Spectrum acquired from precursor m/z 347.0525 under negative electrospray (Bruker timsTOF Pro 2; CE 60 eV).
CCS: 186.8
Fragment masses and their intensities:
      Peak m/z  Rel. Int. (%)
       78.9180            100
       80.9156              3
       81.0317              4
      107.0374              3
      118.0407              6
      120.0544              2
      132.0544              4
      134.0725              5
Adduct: [M-H]-
Formula: C15H17BrN4O
Groups: amide; benzene ring; piperidine; aryl bromide
Smiles: Cc1ccc(C(=O)N2CCCCC2c2nc[nH]n2)cc1Br
